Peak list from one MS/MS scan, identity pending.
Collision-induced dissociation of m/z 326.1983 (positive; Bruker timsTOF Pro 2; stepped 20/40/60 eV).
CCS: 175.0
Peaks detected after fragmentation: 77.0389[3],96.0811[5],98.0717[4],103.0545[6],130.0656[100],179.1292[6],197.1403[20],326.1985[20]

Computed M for [M+H]+: 326.1983 - 1.0073 = 325.1910
21 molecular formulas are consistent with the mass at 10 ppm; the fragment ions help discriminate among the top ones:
C15H24FN5O2 -1.2 ppm, 100%
C18H23N5O +2.3 ppm, 100%
C15H27N5OS -8.0 ppm, 100%
Tied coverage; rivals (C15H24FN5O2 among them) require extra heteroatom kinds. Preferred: C18H23N5O, +2.3 ppm, RDBE 10.
Proposed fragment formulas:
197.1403 C9H17N4O+, loss of C9H7N
179.1292 C9H15N4+, loss of C9H9NO
130.0656 C9H8N+, loss of C9H16N4O
98.0717 C4H8N3+, loss of C14H16N2O
96.0811 C6H10N+, loss of C12H14N4O
What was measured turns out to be Cn1cnnc1CC1(O)CCCN(Cc2cccc3[nH]ccc23)C1, i.e. C18H23N5O.
